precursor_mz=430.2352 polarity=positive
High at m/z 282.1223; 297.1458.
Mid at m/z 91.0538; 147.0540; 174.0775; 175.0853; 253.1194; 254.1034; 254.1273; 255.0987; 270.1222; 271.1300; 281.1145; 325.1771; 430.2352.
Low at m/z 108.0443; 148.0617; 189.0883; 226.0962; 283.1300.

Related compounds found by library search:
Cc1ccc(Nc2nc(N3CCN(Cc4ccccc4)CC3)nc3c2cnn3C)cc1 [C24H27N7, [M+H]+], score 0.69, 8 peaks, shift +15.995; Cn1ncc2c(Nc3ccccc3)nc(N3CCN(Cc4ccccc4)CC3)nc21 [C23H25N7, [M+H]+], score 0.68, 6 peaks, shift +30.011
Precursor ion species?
[M+H]+
Formula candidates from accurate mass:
C24H27N7O (+0.5 ppm), C13H32FN9O4S (-0.6 ppm), C14H33F2N9S2 (+2.5 ppm), C19H37ClFNO6 (-3.3 ppm), C19H27F4N7 (+3.5 ppm); 43 CHNOPSFCl formulas within 5 ppm
Empirical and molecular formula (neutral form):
C24H27N7O
What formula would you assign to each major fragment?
325.1771 C17H21N6O+, 297.1458 C15H17N6O+, 282.1223 C14H14N6O+, 255.0987 C12H11N6O+, 254.1034 C13H12N5O+, 175.0853 C8H9N5+, 174.0775 C8H8N5+, 91.0538 C7H7+
Characteristic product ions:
91.0538 = benzyl/tropylium
Proposed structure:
n1(C)ncc2c(Nc3ccc(OC)cc3)nc(N3CCN(Cc4ccccc4)CC3)nc21
Instrument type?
Orbitrap ID-X, MSn scans merged into one pseudo-MS2
Energy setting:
merged NCE 20/30/40/60
